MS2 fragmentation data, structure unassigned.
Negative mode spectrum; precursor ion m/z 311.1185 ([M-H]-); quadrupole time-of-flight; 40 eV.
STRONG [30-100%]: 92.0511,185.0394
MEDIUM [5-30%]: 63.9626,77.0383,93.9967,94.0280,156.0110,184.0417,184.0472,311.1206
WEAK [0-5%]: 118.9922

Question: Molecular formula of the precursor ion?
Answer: C13H19N4O3S-
Question: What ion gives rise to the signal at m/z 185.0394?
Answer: C7H9N2O2S-
Question: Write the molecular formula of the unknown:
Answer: C13H20N4O3S
Question: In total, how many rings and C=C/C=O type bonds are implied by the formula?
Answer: 6
Question: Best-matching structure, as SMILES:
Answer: CNS(=O)(=O)c1ccccc1N1CCN(CC(N)=O)CC1
